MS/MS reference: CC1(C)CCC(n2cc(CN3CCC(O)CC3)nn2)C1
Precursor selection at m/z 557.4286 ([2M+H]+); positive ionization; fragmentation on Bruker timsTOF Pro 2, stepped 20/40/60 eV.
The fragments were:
small peaks (up to 5%): m/z 68.051; 94.066; 122.098; 135.093
mid-size peaks (5 to 30%): m/z 114.094; 150.128; 251.212
big peaks (over 30%): m/z 279.218
